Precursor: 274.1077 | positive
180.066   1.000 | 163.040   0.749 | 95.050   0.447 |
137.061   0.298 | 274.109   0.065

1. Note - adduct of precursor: [M+H]+
2. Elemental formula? C15H15NO4
3. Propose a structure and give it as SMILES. O=C(NCCc1ccco1)c1ccc2c(c1)OCCO2
4. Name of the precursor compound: N-[2-(furan-2-yl)ethyl]-2,3-dihydro-1,4-benzodioxine-6-carboxamide
5. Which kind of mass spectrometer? Bruker timsTOF Pro 2
6. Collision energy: 20 eV
7. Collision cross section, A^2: 161.8
